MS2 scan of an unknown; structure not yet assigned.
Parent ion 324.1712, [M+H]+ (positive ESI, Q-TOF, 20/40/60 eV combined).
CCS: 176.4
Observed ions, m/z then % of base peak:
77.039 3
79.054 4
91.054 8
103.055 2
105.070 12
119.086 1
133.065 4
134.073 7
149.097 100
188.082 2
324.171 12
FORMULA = C19H21N3O2
SMILES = COc1c(C)cc(CN(C)c2nc3ccccc3c(=O)[nH]2)cc1C
